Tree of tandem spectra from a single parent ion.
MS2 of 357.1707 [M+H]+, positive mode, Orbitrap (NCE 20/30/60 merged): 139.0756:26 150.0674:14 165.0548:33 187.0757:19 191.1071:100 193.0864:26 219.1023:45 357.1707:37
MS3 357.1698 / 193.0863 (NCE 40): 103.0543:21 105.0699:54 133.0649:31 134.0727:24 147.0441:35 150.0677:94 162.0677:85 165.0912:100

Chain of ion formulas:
C21H25O5+, minus C10H12O2 gives C11H13O3+
Formula: C21H24O5
Class: Phenylpropanoids and polyketides / Stilbenes
Np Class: Shikimates and Phenylpropanoids; Lignans
Name: Carinatone
Smiles: C=CCc1cc(OC)c(O)c(C(C)C(=O)c2ccc(OC)c(OC)c2)c1
Reported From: Virola surinamensis, Virola pavonis, Virola carinata
